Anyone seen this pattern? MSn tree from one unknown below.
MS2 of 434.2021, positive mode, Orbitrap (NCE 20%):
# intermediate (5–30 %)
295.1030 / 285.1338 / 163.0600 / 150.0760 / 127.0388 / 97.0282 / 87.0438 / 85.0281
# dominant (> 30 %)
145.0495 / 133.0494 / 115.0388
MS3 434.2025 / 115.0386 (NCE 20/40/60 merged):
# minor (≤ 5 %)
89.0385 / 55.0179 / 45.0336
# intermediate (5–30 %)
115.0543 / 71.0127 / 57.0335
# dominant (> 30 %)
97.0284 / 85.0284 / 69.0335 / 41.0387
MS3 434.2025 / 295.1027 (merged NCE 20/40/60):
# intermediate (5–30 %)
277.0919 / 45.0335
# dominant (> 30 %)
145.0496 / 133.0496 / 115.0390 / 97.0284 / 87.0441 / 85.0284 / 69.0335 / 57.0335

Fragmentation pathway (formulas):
C19H32NO10+, minus C14H25NO7 gives C5H7O3+
C19H32NO10+, minus C8H13NO gives C11H19O9+
Which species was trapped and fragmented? [M+NH4]+. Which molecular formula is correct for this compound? C19H28O10. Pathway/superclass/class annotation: Shikimates and Phenylpropanoids > Phenylethanoids (C6-C2). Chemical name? Icariside D1. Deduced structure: C1OC(OCC2OC(OCCc3ccccc3)C(O)C(O)C2O)C(O)C1(O)CO.
